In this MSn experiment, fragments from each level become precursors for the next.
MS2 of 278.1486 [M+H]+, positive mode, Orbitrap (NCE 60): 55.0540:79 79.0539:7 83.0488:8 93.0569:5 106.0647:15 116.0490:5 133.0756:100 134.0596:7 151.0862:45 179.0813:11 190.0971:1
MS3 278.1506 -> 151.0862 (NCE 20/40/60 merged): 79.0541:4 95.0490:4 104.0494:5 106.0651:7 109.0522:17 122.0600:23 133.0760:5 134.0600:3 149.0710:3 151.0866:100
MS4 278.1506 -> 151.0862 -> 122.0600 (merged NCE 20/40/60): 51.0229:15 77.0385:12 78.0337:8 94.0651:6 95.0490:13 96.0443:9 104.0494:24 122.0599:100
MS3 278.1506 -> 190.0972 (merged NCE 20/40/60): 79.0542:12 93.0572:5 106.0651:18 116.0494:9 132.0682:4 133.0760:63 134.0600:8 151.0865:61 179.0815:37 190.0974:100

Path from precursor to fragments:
C14H20N3O3+ -(C4H8O2)-> C10H12N3O+
Q: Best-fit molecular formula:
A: C14H19N3O3
Q: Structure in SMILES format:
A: CCC(CNC(=O)c1ccc2c(n1)CNCC2)C(=O)O
